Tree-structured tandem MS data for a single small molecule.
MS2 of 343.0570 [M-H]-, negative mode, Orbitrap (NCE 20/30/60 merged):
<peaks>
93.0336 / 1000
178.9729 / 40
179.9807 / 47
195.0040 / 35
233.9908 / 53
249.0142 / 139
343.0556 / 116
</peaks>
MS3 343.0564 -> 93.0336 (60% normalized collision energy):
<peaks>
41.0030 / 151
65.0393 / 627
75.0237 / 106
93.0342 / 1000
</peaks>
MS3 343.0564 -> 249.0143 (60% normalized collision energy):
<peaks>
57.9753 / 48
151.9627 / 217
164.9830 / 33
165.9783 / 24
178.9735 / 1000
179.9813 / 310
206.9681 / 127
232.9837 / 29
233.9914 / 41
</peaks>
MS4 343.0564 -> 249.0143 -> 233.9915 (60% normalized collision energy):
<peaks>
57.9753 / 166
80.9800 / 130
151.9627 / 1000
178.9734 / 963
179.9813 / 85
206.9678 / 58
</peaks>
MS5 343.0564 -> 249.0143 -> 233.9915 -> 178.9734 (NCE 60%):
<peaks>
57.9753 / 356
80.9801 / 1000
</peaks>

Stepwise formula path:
C17H15N2O2S2- -(C11H10N2OS2)-> C6H5O-
1. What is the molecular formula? C17H16N2O2S2
2. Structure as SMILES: c1cc2nc(NC(=O)CCOc3ccccc3)sc2cc1SC
